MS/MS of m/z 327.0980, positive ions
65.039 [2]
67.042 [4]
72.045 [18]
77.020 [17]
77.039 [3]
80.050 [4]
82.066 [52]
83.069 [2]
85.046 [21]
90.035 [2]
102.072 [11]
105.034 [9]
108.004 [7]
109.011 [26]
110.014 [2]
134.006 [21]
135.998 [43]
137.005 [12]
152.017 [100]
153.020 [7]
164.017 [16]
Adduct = [M+H]+
Formula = C15H16F2N2O2S
Precursor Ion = C15H17F2N2O2S+
Fragments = 164.017 C8H6NOS+, 152.017 C7H6NOS+, 134.006 C7H4NS+, 102.072 C5H9FN+, 85.046 C5H6F+, 82.066 C5H8N+, 77.020 C3H3F2+, 72.045 C3H6NO+
Smiles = CC1(NC(=O)CCn2sc3ccccc3c2=O)CC(F)(F)C1
Instrument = Bruker timsTOF Pro 2
Collision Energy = 60 eV
Ccs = 173.7
